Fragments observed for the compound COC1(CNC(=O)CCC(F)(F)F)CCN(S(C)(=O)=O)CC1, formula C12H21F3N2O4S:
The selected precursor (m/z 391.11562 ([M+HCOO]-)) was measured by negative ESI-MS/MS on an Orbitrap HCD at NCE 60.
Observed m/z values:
mz & Relative \\
44.99784 & 100 \\
78.98566 & 38 \\
93.99658 & 34 \\
99.01238 & 24 \\
146.06101 & 19 \\
119.05008 & 16 \\
118.06612 & 14 \\
79.00607 & 14 \\
226.05454 & 9 \\
63.96212 & 8 \\
100.02021 & 7 \\
189.07037 & 5 \\
92.05037 & 2 \\
